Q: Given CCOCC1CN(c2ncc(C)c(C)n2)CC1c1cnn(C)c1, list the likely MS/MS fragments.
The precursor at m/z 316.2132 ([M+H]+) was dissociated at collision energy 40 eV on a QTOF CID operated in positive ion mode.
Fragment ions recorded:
medium: [95.062 [C5H7N2+],107.061 [C6H7N2+],135.092 [C8H11N2+],147.092 [C9H11N2+],188.119 [C11H14N3+],228.125 [C12H14N5+],229.133]
strong: [136.087 [C7H10N3+]]
